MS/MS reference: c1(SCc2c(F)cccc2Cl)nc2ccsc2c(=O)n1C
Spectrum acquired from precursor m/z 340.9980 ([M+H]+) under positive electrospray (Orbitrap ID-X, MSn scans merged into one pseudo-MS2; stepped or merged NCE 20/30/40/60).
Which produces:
S (> 30 %): m/z 107.0290 143.0055
M (5–30 %): m/z 57.0134 83.0291 108.0369 116.9900 340.9977
W (≤ 5 %): m/z 66.9744 72.9839 81.0134 167.9571
